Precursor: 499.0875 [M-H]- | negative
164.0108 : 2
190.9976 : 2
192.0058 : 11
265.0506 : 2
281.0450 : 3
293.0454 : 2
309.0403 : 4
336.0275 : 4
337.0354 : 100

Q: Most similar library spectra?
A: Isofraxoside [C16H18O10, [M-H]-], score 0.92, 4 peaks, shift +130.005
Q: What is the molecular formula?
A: C24H20O12
Q: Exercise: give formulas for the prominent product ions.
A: 337.0354 C18H9O7-, 336.0275 C18H8O7-, 192.0058 C9H4O5-
Q: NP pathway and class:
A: Shikimates and Phenylpropanoids / Coumarins / Simple coumarins
Q: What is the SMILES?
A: O=c1ccc2ccc(Oc3cc4cc(O)c(OC5OC(CO)C(O)C(O)C5O)cc4oc3=O)cc2o1
Q: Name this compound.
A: demethyldaphnoretin-7-O-glucoside
Q: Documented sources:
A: Daphne oleoides
Q: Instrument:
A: Orbitrap ID-X
Q: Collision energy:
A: NCE 45
